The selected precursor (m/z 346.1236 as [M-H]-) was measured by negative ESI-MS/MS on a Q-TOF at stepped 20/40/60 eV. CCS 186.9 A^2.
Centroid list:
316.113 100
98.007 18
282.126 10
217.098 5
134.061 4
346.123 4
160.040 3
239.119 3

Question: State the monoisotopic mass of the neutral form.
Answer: 347.1304
Question: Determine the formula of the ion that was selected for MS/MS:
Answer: C17H20N3O3S-
Question: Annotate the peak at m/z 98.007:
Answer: C4H4NS-
Question: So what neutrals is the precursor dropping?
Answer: CH2O (formaldehyde) to 316.113
Question: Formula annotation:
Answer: C17H21N3O3S
Question: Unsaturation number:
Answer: 9
Question: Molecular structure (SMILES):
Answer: CCC(NC(=O)C(CO)NC(=O)c1ccccc1)c1nc(C)cs1
